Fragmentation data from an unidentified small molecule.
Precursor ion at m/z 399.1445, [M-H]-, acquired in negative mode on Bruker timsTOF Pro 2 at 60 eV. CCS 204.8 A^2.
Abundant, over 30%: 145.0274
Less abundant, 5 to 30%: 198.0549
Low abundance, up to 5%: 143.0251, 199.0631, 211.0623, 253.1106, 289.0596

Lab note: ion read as [M-H]-, so M = 399.1445 + 1.0073 = 400.1518 Da.
Mass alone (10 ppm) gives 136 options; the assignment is C21H19F3N4O, error +1.7 ppm, RDBE 13.
Proposed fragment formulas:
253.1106 C14H13N4O-, loss of C7H5F3
145.0274 C7H4F3-, loss of C14H14N4O
The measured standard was N-(4-{5H,6H,7H,8H,9H-[1,2,4]triazolo[4,3-a]azepin-3-yl}phenyl)-4-(trifluoromethyl)benzamide (C21H19F3N4O), SMILES O=C(Nc1ccc(-c2nnc3n2CCCCC3)cc1)c1ccc(C(F)(F)F)cc1.
